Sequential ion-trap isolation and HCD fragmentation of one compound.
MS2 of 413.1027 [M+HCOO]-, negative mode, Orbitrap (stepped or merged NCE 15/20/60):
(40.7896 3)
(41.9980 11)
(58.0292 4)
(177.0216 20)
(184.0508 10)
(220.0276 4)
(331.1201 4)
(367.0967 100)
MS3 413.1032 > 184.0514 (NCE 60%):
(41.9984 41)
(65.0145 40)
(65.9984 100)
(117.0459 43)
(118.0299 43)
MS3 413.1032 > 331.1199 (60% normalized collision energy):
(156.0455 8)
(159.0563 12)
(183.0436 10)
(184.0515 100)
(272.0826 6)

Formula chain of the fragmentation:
C20H18ClN4O4- -(C10H12ClNO3)-> C10H6N3O-
C20H18ClN4O4- -(CH3ClO2)-> C19H15N4O2-
{"formula": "C19H17ClN4O2", "smiles": "NC(=O)CC(NC(=O)c1cn[nH]c1-c1ccccc1Cl)c1ccccc1"}
